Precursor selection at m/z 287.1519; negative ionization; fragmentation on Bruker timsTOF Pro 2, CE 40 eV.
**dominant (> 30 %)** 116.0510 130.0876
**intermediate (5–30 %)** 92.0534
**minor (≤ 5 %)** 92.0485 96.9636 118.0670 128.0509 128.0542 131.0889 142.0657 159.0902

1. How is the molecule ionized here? [M-H]-
2. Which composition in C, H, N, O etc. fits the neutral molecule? C15H20N4O2
3. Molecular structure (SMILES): CCC(C)N(CC(=O)O)Cc1cn(-c2ccccc2)nn1
